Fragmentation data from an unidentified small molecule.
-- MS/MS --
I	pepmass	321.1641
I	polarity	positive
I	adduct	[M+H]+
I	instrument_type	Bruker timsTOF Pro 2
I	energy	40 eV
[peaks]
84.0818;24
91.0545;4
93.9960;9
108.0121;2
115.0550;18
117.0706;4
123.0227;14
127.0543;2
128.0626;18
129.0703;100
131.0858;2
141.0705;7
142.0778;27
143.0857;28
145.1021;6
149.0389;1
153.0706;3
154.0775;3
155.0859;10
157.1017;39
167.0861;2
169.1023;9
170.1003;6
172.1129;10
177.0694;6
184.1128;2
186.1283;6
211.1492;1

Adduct [M+H]+ -> M = 321.1641 - 1.0073 = 320.1568 Da
For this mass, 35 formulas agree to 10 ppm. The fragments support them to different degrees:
C25H20 +1.0 ppm, 84%
C15H18F2N6 +2.3 ppm, 95%
C17H24N2O2S +3.0 ppm, 100%
C14H20N6O3 -8.9 ppm, 89%
Fragment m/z 93.9960 (CH4NO2S+) is derivable from C17H24N2O2S only; C15H18F2N6 lacks the atoms for it.
Taking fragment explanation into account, C17H24N2O2S ranks highest (+3.0 ppm; RDBE 7).
Given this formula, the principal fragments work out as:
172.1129 C12H14N+, loss of C5H11NO2S
157.1017 C12H13+, loss of C5H12N2O2S
155.0859 C12H11+, loss of C5H14N2O2S
143.0857 C11H11+, loss of C6H14N2O2S
142.0778 C11H10+, loss of C6H15N2O2S
129.0703 C10H9+, loss of C7H16N2O2S
128.0626 C10H8+, loss of C7H17N2O2S
115.0550 C9H7+, loss of C8H18N2O2S
84.0818 C5H10N+, loss of C12H15NO2S
ID: CN(C1CCC1)S(=O)(=O)N1CCC2(CCc3ccccc32)C1  FORMULA: C17H24N2O2S
